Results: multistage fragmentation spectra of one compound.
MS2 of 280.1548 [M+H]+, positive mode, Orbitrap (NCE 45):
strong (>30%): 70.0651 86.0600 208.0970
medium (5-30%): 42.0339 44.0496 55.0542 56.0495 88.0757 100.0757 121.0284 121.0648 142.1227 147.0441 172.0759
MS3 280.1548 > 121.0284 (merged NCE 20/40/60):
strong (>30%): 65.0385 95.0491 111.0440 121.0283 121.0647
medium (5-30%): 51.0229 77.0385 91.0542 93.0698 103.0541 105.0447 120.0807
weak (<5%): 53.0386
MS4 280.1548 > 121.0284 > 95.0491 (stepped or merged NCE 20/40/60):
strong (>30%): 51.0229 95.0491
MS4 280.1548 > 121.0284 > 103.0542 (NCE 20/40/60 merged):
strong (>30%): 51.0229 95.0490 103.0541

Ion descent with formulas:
C15H22NO4+ -(C8H17NO2)-> C7H5O2+
{"formula": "C15H21NO4", "smiles": "c1cc(OCCN2CCOCC2CC)cc(C(=O)O)c1"}
